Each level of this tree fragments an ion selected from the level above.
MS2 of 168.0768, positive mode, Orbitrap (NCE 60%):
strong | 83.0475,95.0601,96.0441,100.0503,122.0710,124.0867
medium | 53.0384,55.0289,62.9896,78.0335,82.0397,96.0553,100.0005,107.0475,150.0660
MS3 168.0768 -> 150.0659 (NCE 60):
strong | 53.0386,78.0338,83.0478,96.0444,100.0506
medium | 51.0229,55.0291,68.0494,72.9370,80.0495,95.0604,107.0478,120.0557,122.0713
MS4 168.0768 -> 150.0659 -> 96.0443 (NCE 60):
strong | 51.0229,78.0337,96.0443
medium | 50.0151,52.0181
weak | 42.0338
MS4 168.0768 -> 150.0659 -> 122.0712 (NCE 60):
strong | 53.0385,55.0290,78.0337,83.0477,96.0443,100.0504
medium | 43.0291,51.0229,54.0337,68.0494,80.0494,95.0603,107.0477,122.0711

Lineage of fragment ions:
C7H10N3O2+ -(H2O)-> C7H8N3O+ -(C2H2N2)-> C5H6NO+
C7H10N3O2+ -(H2O)-> C7H8N3O+ -(CO)-> C6H8N3+
adduct: [M+H]+
formula: C7H9N3O2
smiles: O=C(O)C1CCc2nncn2C1
